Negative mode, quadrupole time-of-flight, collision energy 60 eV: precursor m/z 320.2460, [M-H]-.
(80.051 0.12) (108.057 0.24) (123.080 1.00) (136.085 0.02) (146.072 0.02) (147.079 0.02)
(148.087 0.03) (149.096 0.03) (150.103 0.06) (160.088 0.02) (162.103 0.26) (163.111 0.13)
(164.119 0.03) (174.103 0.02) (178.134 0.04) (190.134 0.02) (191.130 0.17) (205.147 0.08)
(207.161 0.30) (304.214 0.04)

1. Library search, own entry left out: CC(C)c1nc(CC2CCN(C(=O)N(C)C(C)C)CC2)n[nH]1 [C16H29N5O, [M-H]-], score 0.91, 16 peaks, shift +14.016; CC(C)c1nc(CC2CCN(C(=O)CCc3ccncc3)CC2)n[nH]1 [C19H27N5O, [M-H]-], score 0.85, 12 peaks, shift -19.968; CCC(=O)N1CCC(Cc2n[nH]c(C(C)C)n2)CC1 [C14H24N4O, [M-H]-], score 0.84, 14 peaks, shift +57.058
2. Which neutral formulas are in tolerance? C17H31N5O (+1.3 ppm), C14H32FN5O2 (-2.3 ppm), C16H35NO5 (+5.5 ppm), C14H35N5OS (-9.2 ppm), C17H36FNOS (+9.7 ppm); 7 CHNOPSFCl formulas within 10 ppm
3. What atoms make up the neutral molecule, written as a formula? C17H31N5O
4. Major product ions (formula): 304.214 C16H26N5O-; 207.161 C11H19N4-; 205.147 C11H17N4-; 191.130 C10H15N4-; 162.103 C9H12N3-; 150.103 C8H12N3-; 108.057 C5H6N3-; 80.051 C5H6N-
5. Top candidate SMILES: CCN(C(=O)N1CCC(Cc2n[nH]c(C(C)C)n2)CC1)C(C)C
6. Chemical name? N-ethyl-N-(propan-2-yl)-4-{[5-(propan-2-yl)-1H-1,2,4-triazol-3-yl]methyl}piperidine-1-carboxamide
